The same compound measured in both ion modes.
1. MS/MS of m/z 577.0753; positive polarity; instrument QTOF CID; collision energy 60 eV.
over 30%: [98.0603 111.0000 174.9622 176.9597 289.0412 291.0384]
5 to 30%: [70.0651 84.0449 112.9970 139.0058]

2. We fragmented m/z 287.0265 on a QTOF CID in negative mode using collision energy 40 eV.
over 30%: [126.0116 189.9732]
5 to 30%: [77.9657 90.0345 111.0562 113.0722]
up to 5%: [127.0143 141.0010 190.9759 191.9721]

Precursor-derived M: 288.0340 from 577.0753 as [2M+H]+, 288.0338 from 287.0265 as [M-H]-.
{"formula": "C11H13ClN2O3S", "fragments": "from the [M-H]- precursor, 189.9732 C6H5ClNO2S-; 113.0722 C5H9N2O-; 111.0562 C5H7N2O-; 77.9657 NO2S-", "smiles": "O=C1CCC(CNS(=O)(=O)c2ccccc2Cl)N1"}
